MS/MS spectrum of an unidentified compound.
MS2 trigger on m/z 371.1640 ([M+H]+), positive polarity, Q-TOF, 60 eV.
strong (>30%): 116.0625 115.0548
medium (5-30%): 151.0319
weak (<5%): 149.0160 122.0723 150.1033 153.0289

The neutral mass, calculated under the [M+H]+ assumption, is 371.1640 - 1.0073 = 370.1567 Da.
Mass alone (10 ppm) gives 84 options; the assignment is C20H23ClN4O, error +1.8 ppm, RDBE 11.
Fragment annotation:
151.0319 C9H8Cl+, loss of C11H16N4O
149.0160 C9H6Cl+, loss of C11H18N4O
116.0625 C9H8+, loss of C11H16ClN4O
115.0548 C9H7+, loss of C11H17ClN4O
Matched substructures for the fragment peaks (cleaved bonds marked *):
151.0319 *C1(c2cccc(Cl)c2)CC1
149.0160 *C1(c2cccc(Cl)c2)CC1
116.0625 *c1cccc(C2(*)CC2)c1
115.0548 *c1cccc(C2(*)CC2)c1
Identified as Cc1ccc(N2CCCN(C(=O)C3(c4cccc(Cl)c4)CC3)CC2)nn1 (molecular formula C20H23ClN4O).
